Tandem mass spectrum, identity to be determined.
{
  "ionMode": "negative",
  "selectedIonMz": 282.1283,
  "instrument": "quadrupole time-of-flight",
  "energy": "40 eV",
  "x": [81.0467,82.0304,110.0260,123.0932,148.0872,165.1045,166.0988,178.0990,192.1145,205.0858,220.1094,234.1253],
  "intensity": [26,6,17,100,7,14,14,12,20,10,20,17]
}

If [M-H]- is correct, the neutral compound is 282.1283 + 1.0073 = 283.1356 Da.
Formula: C13H21N3O2S, +0.5 ppm, RDBE 5 (one of 22 candidates at 10 ppm).
Observed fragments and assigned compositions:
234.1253 C12H16N3O2-, loss of CH4S
220.1094 C11H14N3O2-, loss of C2H6S
192.1145 C10H14N3O-, loss of C3H6OS
123.0932 C7H11N2-, loss of C6H9NO2S
81.0467 C4H5N2-, loss of C9H15NO2S
Result: N-[(3-hydroxythiolan-3-yl)methyl]-3-(2-methylpropyl)-1H-pyrazole-5-carboxamide | C13H21N3O2S | n1[nH]c(C(=O)NCC2(O)CCSC2)cc1CC(C)C
